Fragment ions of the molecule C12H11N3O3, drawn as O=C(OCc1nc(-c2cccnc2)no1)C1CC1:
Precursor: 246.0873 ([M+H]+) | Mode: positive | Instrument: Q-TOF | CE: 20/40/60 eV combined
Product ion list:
246.0878=100 C12H12N3O3+
178.0612=5 C8H8N3O2+
161.0588=13
121.0400=27 C6H5N2O+
120.0559=4 C6H6N3+
105.0449=94
79.0414=4 C5H5N+
78.0338=7 C5H4N+
CCS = 161.3
